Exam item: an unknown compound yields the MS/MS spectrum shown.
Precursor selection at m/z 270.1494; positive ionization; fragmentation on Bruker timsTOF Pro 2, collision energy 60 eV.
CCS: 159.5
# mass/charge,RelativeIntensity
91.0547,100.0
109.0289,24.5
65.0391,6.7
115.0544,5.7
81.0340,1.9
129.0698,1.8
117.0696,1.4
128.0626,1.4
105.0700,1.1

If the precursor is [M+H]+, then M = 270.1494 - 1.0073 = 269.1421 Da.
16 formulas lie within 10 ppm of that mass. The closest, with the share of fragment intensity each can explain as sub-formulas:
C10H19N7S -0.5 ppm, 83%
C17H19NO2 +2.0 ppm, 100%
C14H20FNO3 -2.2 ppm, 94%
C12H20ClN5 +5.2 ppm, 94%
C10H16FN7O +7.8 ppm, 100%
Rather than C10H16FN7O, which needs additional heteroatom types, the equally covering C17H19NO2 is selected (+2.0 ppm, RDBE 9).
Observed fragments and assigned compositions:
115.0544 C9H7+, loss of C8H13NO2
109.0289 C6H5O2+, loss of C11H15N
91.0547 C7H7+, loss of C10H13NO2
65.0391 C5H5+, loss of C12H15NO2
Structure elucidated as o1ccc(C)c1C(=O)NCC1(c2ccccc2)CCC1; its formula is C17H19NO2.
